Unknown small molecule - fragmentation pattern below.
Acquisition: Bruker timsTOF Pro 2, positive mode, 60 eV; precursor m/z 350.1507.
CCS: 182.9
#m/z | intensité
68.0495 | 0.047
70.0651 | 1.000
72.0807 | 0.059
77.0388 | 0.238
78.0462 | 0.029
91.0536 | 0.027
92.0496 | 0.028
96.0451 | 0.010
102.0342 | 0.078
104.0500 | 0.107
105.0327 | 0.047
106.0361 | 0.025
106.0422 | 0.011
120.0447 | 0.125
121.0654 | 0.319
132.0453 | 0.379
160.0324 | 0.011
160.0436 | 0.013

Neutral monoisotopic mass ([M+H]+): 350.1507 - 1.0073 = 349.1434 Da
Neutral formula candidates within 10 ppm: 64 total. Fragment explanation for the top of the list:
C17H20FN3O4 -1.0 ppm, 99%
C11H21FN7O3P +1.9 ppm, 100%
C20H19N3O3 +2.2 ppm, 97%
C10H20FN9O2S -3.0 ppm, 100%
C10H17F2N9O3 +3.4 ppm, 100%
Fragment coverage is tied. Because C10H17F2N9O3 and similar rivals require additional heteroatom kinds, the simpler C20H19N3O3 is chosen (+2.2 ppm; RDBE 13).
Top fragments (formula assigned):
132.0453 C8H6NO+, loss of C12H14N2O2
120.0447 C7H6NO+, loss of C13H14N2O2
104.0500 C7H6N+, loss of C13H14N2O3
102.0342 C7H4N+, loss of C13H16N2O3
77.0388 C6H5+, loss of C14H15N3O3; phenyl
72.0807 C4H10N+, loss of C16H10N2O3
70.0651 C4H8N+, loss of C16H12N2O3; pyrrolinium (proline/pyrrolidine immonium)
The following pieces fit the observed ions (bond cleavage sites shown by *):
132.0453 *Cc1noc2ccccc12
120.0447 *C(=O)Nc1ccccc1
77.0388 *c1ccccc1
72.0807 *C1CCCN1*
The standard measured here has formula C20H19N3O3 and structure O=C(Nc1ccccc1)C1CCCN1C(=O)Cc1noc2ccccc12.
